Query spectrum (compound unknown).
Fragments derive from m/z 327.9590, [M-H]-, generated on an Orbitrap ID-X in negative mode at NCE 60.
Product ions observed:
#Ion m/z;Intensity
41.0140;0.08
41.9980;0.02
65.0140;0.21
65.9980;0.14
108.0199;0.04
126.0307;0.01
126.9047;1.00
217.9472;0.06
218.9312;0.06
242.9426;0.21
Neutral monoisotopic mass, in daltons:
328.9661
Calculated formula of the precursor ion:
C10H7IN3O2-
Write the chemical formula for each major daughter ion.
218.9312 C6H4IO-, 126.9047 I-, 65.0140 C3HN2-
Molecular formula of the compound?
C10H8IN3O2
Substructures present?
aniline nitrogen; benzene ring; pyrimidine
Which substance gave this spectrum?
2-amino-6-(4-iodophenoxy)-4-pyrimidinol
Predicted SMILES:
Nc1nc(Oc2ccc(I)cc2)cc(=O)[nH]1
